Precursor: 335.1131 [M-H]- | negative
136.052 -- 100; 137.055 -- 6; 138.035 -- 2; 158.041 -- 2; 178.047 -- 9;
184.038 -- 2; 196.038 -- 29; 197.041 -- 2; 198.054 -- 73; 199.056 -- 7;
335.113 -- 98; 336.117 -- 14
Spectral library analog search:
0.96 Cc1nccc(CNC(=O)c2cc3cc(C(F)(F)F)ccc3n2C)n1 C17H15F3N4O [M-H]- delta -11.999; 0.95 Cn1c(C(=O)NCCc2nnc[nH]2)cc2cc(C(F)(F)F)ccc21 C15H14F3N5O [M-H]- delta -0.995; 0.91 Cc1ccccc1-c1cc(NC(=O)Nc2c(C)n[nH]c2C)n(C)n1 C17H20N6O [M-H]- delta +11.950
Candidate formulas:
C13H24F4OS2 (-0.3 ppm), C13H16F4N4O2 (-1.7 ppm), C16H15F3N4O (+1.7 ppm); 68 CHNOPSFCl formulas within 10 ppm
What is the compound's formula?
C16H15F3N4O
Precursor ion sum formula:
C16H14F3N4O-
Neutral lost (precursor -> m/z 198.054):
C6H7N3O
Groups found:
amide; benzene ring; indole; pyrazole; trifluoromethyl
Name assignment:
N-(3,5-dimethyl-1H-pyrazol-4-yl)-1-methyl-5-(trifluoromethyl)-1H-indole-2-carboxamide
Suggested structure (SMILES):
Cc1n[nH]c(C)c1NC(=O)c1cc2cc(C(F)(F)F)ccc2n1C
MS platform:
Bruker timsTOF Pro 2
Energy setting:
stepped 20/40/60 eV
Collision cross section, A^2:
178.9
